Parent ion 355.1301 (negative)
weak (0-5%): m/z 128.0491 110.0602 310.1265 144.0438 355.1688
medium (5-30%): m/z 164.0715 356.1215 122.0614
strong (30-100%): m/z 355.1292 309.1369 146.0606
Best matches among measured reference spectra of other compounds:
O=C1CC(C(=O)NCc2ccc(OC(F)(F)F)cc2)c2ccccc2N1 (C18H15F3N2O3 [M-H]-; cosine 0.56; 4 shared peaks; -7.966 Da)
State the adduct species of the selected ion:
[M-H]-
Which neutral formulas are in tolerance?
C19H20N2O5 (+0.4 ppm), C16H27ClF2O2S (-4.1 ppm), C17H17FN6O2 (-6.5 ppm), C12H20F4N6S (-9.1 ppm); 83 CHNOPSFCl formulas within 10 ppm
Based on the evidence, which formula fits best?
C19H20N2O5
Fragment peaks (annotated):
164.0715 C9H10NO2-, 146.0606 C9H8NO-, 128.0491 C9H6N-, 122.0614 C7H8NO-, 110.0602 C6H8NO-
Connectivity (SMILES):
Cc1oc(CNC(=O)CCN2C(=O)CCc3ccccc32)cc1C(=O)O
Substance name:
2-methyl-5-{[3-(2-oxo-1,2,3,4-tetrahydroquinolin-1-yl)propanamido]methyl}furan-3-carboxylic acid
Instrument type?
Bruker timsTOF Pro 2
Which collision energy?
20 eV
Collision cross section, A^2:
199.5
